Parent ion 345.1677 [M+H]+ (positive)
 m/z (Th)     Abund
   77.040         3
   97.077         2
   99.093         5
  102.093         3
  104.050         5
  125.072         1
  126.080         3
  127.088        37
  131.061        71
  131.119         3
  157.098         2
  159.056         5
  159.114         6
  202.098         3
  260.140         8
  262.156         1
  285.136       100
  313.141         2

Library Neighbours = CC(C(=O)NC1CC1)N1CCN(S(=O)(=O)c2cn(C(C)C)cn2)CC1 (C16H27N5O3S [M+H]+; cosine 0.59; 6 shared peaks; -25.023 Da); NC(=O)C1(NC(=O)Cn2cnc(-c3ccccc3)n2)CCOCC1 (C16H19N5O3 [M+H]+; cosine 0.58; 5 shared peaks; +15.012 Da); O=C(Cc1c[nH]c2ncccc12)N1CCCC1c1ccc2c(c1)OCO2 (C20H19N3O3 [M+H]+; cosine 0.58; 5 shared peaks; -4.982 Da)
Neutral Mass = 344.1597
Candidate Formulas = C13H29O8P (+1.2 ppm), C15H28Cl2F2N2 (+1.9 ppm), C16H20N6O3 (+2.1 ppm), C15H24N2O7 (+6.0 ppm), C17H25FO6 (-9.0 ppm); 58 CHNOPSFCl formulas within 10 ppm
Formula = C16H20N6O3
Precursor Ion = C16H21N6O3+
Smiles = COCCN1CCN(C(=O)Cc2ccc(-n3cnnn3)cc2)CC1=O
Instrument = Bruker timsTOF Pro 2
Collision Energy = 20/40/60 eV combined
Ccs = 175.6
